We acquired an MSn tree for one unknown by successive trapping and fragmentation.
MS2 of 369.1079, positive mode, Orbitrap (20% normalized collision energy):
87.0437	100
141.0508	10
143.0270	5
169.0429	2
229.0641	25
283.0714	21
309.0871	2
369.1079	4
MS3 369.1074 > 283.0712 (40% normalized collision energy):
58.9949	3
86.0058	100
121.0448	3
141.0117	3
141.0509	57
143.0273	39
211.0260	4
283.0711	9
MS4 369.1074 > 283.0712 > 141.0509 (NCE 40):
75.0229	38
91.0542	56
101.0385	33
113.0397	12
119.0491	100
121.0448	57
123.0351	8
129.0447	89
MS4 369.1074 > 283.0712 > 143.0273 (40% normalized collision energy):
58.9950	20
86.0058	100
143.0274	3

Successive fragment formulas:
C17H19F2N2O3S+ -(C4H6O2)-> C13H13F2N2OS+ -(C5H6N2OS)-> C8H7F2+
C17H19F2N2O3S+ -(C4H6O2)-> C13H13F2N2OS+ -(C8H6F2)-> C5H7N2OS+
Which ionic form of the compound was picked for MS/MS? [M+H]+
Write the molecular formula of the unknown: C17H18F2N2O3S
Tentative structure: CC(c1cc(F)ccc1F)N(C)C(=O)c1cnc(C2(C)OCCO2)s1
